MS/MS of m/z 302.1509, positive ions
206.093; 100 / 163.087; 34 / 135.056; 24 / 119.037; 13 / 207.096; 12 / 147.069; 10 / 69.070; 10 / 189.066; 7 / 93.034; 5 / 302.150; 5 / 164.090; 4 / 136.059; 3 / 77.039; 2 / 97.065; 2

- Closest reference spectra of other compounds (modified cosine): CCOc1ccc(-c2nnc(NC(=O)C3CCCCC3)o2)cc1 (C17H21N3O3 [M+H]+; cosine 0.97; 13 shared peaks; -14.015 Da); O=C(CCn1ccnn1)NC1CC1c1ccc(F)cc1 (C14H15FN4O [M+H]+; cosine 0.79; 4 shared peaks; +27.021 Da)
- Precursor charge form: [M+H]+
- Empirical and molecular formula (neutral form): C16H19N3O3
- What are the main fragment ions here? 206.093 C10H12N3O2+, 163.087 C9H11N2O+, 135.056 C7H7N2O+
- Informative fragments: 77.039 = phenyl
- Structure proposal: O(CC)c1ccc(-c2nnc(NC(=O)C3CCCC3)o2)cc1
- Which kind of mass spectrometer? Bruker timsTOF Pro 2
- Collision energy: stepped 20/40/60 eV
- CCS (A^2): 178.6
